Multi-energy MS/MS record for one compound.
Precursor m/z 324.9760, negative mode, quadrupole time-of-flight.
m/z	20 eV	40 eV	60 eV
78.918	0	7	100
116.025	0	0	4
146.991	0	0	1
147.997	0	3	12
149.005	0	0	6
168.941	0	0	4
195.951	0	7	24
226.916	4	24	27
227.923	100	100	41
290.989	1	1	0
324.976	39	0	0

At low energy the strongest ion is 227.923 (C6H3BrN3S-), but at high energy 78.918 (Br-) outgrows it.
adduct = [M-H]-
formula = C11H11BrN4OS
smiles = c12cc(Br)cnc1[nH]c(SC1CCN(C)C1=O)n2
